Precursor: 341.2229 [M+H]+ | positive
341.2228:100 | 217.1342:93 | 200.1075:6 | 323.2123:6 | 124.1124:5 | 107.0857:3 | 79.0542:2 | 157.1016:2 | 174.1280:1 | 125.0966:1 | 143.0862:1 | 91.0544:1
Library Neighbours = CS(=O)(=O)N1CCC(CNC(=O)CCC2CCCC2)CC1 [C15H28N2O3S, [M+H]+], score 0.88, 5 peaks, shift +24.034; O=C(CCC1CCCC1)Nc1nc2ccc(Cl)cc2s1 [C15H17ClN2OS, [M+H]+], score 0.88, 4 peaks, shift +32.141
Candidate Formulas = C21H28N2O2 (+1.6 ppm), C13H33ClN6S (-5.8 ppm), C19H27F3N2 (+8.8 ppm), C17H24N8 (+9.5 ppm); 29 CHNOPSFCl formulas within 10 ppm
Formula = C21H28N2O2
Fragments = 323.2123 C21H27N2O+, 217.1342 C13H17N2O+, 200.1075 C13H14NO+, 124.1124 C8H14N+
Rdbe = 9
Groups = urea; benzene ring; pyrrolidine
Smiles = C1(c2ccccc2)CC2CN(C(=O)NC3CCOC34CCCC4)CC21
Name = rac-(1R,5S,6R)-N-{1-oxaspiro[4.4]nonan-4-yl}-6-phenyl-3-azabicyclo[3.2.0]heptane-3-carboxamide
Instrument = Bruker timsTOF Pro 2
Collision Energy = 20 eV
Ccs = 189.5
